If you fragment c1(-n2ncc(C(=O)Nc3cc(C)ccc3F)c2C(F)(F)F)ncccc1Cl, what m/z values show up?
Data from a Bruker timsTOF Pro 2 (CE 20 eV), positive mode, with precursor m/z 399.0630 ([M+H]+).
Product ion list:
{274.0001, 4} (C10H4ClF3N3O+) | {359.0520, 65} (C17H10ClF2N4O+) | {379.0582, 100} (C17H11ClF3N4O+) | {399.0639, 73} (C17H12ClF4N4O+)
CCS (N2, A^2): 183.3
